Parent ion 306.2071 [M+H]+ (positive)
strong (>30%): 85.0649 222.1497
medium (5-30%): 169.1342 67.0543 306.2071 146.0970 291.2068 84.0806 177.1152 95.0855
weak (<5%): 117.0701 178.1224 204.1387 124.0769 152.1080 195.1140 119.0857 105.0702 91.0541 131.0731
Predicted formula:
C18H27NO3
Structure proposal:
Cc1ccccc1C1CN(CCOC2CCCCO2)CCO1
Which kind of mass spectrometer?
Bruker timsTOF Pro 2
Collision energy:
stepped 20/40/60 eV
CCS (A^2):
172.0
